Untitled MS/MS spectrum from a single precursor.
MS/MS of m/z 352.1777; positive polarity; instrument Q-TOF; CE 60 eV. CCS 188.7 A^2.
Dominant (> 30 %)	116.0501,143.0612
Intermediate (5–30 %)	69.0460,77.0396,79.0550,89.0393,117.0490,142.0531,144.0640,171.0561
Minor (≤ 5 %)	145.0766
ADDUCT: [M+H]+
FORMULA: C19H21N5O2
SMILES: O=C(NC1CC(Cn2cccn2)CC1O)c1cccc(-c2ccn[nH]2)c1
